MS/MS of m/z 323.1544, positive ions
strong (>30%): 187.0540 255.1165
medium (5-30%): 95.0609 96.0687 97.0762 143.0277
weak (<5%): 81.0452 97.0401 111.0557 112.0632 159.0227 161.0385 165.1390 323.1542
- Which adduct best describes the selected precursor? [M+H]+
- Formulas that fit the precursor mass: C15H19F5N2 (+0.9 ppm), C15H22N4O2S (+2.4 ppm), C20H19FN2O (-3.2 ppm), C12H21ClF2N6 (-4.1 ppm), C8H22F3N6O2P (-7.1 ppm); 39 CHNOPSFCl formulas within 10 ppm
- Identify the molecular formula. C15H22N4O2S
- What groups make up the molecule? sulfone; imidazole; pyrazole
- Which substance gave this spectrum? 1-cyclopentyl-4,5-dimethyl-2-[2-(1H-pyrazol-1-yl)ethanesulfonyl]-1H-imidazole
- Report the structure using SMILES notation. Cc1nc(S(=O)(=O)CCn2cccn2)n(C2CCCC2)c1C
- Instrument: Bruker timsTOF Pro 2
- CE: 20/40/60 eV combined
- Collision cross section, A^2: 170.9
